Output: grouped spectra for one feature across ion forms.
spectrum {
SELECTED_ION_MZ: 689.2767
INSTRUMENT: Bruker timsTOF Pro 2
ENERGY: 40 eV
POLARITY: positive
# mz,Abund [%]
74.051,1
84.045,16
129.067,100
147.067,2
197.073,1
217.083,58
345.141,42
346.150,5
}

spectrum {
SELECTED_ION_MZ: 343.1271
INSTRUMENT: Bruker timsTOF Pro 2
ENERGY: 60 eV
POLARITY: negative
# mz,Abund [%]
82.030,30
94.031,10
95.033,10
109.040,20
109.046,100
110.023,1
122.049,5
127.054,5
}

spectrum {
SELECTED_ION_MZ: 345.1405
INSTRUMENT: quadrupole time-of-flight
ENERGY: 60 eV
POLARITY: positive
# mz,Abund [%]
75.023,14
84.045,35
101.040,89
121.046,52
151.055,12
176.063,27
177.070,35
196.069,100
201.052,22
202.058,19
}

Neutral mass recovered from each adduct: 344.1347 from 689.2767 as [2M+H]+; 344.1344 from 343.1271 as [M-H]-; 344.1332 from 345.1405 as [M+H]+.
Based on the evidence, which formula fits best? C19H18F2N2O2
Exercise: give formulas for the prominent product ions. from the [2M+H]+ precursor, 345.141 C19H19F2N2O2+; 217.083 C14H11F2+; 129.067 C5H9N2O2+; 84.045 C4H6NO+
Chemical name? (2R)-N-[1,2-bis(3-fluorophenyl)ethyl]-5-oxopyrrolidine-2-carboxamide
What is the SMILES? c1(F)cccc(CC(NC(=O)C2CCC(=O)N2)c2cccc(F)c2)c1
